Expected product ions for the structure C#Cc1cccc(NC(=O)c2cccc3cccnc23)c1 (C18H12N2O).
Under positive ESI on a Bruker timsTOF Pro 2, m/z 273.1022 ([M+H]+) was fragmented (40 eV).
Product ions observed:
101.039 88
128.050 911
155.061 21
156.045 999
255.092 68
